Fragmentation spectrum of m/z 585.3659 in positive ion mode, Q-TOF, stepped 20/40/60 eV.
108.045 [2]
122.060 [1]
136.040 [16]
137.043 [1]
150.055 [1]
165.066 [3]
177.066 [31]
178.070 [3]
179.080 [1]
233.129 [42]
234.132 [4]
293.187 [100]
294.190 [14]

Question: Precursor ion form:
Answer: [2M+H]+
Question: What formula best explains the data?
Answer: C16H24N2O3
Question: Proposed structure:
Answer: CCCOC1CCCN(C(=O)c2ccn(C)c(=O)c2)CC1
